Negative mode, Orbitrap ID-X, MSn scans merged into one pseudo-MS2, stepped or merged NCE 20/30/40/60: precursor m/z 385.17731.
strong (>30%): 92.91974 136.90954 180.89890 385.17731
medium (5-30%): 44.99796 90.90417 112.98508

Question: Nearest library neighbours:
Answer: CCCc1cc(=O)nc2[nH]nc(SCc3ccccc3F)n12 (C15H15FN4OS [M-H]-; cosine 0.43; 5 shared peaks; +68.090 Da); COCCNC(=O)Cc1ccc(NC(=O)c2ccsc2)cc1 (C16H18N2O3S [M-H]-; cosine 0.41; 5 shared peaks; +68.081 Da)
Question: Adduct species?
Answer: [M+Cl]-
Question: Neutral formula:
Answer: C20H30O5
Question: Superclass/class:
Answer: Diterpenoids
Question: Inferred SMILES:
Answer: C=C1C(=O)C23C(O)CC4C(C)(C)CCC(O)C4(CO)C2CCC1C3O
Question: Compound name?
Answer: kamebakaurin
Question: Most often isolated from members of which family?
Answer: Lamiaceae
